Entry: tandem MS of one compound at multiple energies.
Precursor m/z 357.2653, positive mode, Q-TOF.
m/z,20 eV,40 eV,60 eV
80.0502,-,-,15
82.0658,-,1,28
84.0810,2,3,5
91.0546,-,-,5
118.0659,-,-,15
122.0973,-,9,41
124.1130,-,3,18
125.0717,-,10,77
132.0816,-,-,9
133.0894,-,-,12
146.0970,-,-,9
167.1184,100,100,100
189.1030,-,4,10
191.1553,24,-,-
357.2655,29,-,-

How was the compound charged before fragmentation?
[M+H]+
Which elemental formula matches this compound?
C21H32N4O
Inferred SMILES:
Cc1cccc(NC2CCN(C(=O)NCC3CCN(C4CC4)C3)CC2)c1
Annotated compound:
N-[(1-cyclopropylpyrrolidin-3-yl)methyl]-4-[(3-methylphenyl)amino]piperidine-1-carboxamide
